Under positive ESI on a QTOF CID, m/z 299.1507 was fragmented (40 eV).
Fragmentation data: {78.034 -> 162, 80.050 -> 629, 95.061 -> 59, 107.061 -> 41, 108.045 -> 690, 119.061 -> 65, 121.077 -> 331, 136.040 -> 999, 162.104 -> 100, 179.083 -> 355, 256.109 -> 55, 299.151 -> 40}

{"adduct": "[M+H]+", "precursor_ion": "C16H19N4O2+", "fragments": "179.083 C9H11N2O2+, 162.104 C9H12N3+, 136.040 C7H6NO2+, 121.077 C7H9N2+, 119.061 C7H7N2+, 108.045 C6H6NO+, 80.050 C5H6N+, 78.034 C5H4N+", "formula": "C16H18N4O2", "rdbe": "10", "groups": "amide, aniline nitrogen, pyridine, piperazine", "smiles": "Cn1ccc(C(=O)N2CCN(c3ccccn3)CC2)cc1=O"}
